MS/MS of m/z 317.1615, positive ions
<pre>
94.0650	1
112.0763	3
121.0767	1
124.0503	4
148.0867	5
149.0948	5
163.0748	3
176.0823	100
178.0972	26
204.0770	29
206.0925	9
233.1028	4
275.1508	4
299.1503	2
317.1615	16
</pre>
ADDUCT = [M+H]+
CANDIDATE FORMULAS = C13H21FN4O4 (-1.5 ppm), C16H20N4O3 (+2.2 ppm), C12H26ClFN2O4 (-7.2 ppm), C16H23ClF2N2 (+7.7 ppm); 36 CHNOPSFCl formulas within 10 ppm
FORMULA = C16H20N4O3
PRECURSOR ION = C16H21N4O3+
FRAGMENTS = 204.0770 C10H10N3O2+, 178.0972 C9H12N3O+, 176.0823 C9H10N3O+
SMILES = Cc1nc2cc(=O)[nH]n2c(C)c1CC(=O)N1CCC2CC2(O)C1
INSTRUMENT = Bruker timsTOF Pro 2
COLLISION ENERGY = 40 eV
CCS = 176.4
